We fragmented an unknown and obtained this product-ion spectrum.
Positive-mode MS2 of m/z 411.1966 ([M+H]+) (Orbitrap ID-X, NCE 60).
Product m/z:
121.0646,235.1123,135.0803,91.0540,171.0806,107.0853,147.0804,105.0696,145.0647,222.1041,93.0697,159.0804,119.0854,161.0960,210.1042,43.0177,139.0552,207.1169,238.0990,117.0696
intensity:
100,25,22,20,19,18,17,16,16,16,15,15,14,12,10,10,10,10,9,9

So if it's [M+H]+, the molecule itself is 411.1966 - 1.0073 = 410.1893 Da.
Accurate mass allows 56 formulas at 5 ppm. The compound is C22H28F2O5 (-2.8 ppm, 8 rings plus double bonds).
How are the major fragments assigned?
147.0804 C10H11O+, loss of C12H18F2O4
135.0803 C9H11O+, loss of C13H18F2O4
121.0646 C8H9O+, loss of C14H20F2O4
107.0853 C8H11+, loss of C14H18F2O5
91.0540 C7H7+, loss of C15H22F2O5
Spectrum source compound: CC1CC2C3CC(F)C4=CC(=O)C=CC4(C)C3(F)C(O)CC2(C)C1(O)C(=O)CO, C22H28F2O5.
